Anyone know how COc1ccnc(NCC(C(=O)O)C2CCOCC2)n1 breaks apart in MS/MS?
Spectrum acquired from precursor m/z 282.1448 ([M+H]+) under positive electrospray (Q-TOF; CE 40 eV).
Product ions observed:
69.045: 3
82.029: 3
95.050: 11
109.040: 33
126.067: 3
138.067: 100
CCS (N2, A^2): 164.8
